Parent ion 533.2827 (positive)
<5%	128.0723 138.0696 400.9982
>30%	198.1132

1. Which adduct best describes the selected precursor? [2M+H]+
2. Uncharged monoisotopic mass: 266.1379
3. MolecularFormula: C12H18N4O3
4. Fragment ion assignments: 198.1132 C10H16NO3+; 128.0723 C6H10NO2+
5. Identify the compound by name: (2R)-1-[4-(1H-1,2,4-triazol-1-yl)butanoyl]piperidine-2-carboxylic acid
6. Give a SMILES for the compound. O=C(O)C1CCCCN1C(=O)CCCn1cncn1
7. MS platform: Bruker timsTOF Pro 2
8. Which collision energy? 60 eV
9. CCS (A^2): 215.3
